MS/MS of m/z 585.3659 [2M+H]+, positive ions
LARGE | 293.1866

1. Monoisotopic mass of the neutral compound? 292.1787
2. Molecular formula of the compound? C16H24N2O3
3. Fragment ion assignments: 293.1866 C16H25N2O3+
4. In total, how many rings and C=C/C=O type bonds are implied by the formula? 6
5. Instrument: Bruker timsTOF Pro 2
6. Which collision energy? 20 eV
7. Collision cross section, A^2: 258.3
